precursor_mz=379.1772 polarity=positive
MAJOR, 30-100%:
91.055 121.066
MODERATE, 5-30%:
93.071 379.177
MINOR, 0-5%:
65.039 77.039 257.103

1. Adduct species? [M+H]+
2. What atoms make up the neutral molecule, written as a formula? C21H22N4O3
3. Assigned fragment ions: 121.066 C8H9O+, 93.071 C7H9+, 91.055 C7H7+
4. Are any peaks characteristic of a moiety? 91.055 = benzyl/tropylium
5. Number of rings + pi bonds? 13
6. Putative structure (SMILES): COc1ccccc1CN1CCN(C(=O)c2cccc(-c3nnco3)c2)CC1
7. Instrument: Bruker timsTOF Pro 2
8. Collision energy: 20/40/60 eV combined
9. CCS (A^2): 195.0
